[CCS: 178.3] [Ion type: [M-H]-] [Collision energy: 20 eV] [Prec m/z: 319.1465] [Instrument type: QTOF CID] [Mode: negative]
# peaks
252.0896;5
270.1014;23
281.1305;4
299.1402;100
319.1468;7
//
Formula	C17H21FN2O3
Precursor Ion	C17H20FN2O3-
Fragments	299.1402 C17H19N2O3-; 270.1014 C15H14N2O3-; 252.0896 C15H12N2O2-
Rdbe	8
Smiles	CCOc1ccc2cc(C(=O)N3CCCC(F)(CO)C3)[nH]c2c1
